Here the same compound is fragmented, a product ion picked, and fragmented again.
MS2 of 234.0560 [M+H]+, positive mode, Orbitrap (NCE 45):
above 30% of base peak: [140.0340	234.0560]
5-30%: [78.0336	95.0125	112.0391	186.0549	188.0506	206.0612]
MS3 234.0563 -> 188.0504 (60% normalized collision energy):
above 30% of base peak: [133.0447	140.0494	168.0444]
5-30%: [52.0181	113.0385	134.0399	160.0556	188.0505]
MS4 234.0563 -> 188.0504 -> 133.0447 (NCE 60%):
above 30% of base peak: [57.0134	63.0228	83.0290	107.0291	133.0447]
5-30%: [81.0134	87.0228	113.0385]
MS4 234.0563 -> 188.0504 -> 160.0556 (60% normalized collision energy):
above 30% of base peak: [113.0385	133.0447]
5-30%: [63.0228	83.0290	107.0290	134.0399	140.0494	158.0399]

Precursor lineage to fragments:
C12H9FNO3+ -(CH2O2)-> C11H7FNO+ -(C2HNO)-> C9H6F+
C12H9FNO3+ -(CH2O2)-> C11H7FNO+ -(CO)-> C10H7FN+
Formula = C12H8FNO3
Smiles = O=C(O)c1ccc(Oc2ccccc2F)nc1
